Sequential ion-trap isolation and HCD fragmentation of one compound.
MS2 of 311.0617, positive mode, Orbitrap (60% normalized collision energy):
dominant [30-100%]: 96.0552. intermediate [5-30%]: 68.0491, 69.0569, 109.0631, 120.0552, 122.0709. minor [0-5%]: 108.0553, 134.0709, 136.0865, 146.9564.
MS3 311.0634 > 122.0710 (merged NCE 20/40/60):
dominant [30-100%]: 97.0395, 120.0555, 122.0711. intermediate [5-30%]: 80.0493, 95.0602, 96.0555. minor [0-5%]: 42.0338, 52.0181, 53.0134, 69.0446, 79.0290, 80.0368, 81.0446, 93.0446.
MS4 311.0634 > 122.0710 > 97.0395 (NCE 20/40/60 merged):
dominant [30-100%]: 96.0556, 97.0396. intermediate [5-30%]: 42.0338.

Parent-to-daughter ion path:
C12H15N4O2S2+ -(C6H7NO2S2)-> C6H8N3+
Precursor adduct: [M+H]+. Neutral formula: C12H14N4O2S2. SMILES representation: O=S(=O)(c1cccs1)N1CCN(c2ncccn2)CC1.
